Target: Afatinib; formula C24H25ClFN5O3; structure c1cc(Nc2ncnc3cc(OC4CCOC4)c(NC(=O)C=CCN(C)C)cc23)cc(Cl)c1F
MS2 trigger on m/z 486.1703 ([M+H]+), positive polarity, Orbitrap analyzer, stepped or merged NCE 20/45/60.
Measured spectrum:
Peak m/z | I [%]
:--- | :---
71.0490 | 9
82.0650 | 41
84.0806 | 32
94.0650 | 28
112.0755 | 100
305.0613 | 69
343.0772 | 32
371.0723 | 45
486.1727 | 51
